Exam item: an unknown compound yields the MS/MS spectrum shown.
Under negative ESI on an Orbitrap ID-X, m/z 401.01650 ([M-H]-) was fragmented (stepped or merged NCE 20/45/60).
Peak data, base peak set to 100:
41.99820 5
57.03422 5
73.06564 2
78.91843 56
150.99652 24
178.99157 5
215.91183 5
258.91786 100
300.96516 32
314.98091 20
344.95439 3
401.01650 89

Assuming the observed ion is [M-H]-, M is 401.01650 + 1.0073 = 402.0238 Da.
Elemental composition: C15H19BrN2O4S, -2.8 ppm, RDBE 7.
Formulas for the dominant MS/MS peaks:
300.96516 C10H10BrN2O2S-, loss of a Boc group, as isobutene + CO2 (C5H8O2)
258.91786 C7H4BrN2O2S-, loss of C8H14O2
150.99652 C6H3N2OS-, loss of C9H15BrO3
78.91843 Br-, loss of C15H18N2O4S; bromide
41.99820 CNO-, loss of C14H18BrNO3S; cyanate
Portions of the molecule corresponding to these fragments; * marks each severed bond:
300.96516 *C(C)(C)n1c(=O)[nH]c2sc(Br)c(C)c2c1=O
258.91786 *n1c(=O)[nH]c2sc(Br)c(C)c2c1=O
Hence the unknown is n1(C(C)(C)C(=O)OC(C)(C)C)c(=O)[nH]c2sc(Br)c(C)c2c1=O, corresponding to C15H19BrN2O4S.
